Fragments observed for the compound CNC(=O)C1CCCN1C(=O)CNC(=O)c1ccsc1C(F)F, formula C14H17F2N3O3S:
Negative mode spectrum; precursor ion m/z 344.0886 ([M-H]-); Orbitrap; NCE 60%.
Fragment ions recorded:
112.986(1000) "C5H2FS-"
153.066(368) "C7H9N2O2-"
150.001(328)
167.992(263)
127.087(250) "C6H11N2O-"
41.998(202) "CNO-"
132.992(142) "C5H3F2S-"
92.980(104) "C5HS-"
